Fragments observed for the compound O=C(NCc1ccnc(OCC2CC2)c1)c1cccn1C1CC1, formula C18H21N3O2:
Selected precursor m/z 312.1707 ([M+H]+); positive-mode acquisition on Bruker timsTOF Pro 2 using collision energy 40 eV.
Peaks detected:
INTENSE (over 30%): 108.0818 / 134.0607 / 106.0662 / 80.0510
MODERATE (5 to 30%): 151.0511 / 165.1032 / 120.0816 / 108.0454 / 79.0558 / 93.0581 / 123.0559 / 148.0761
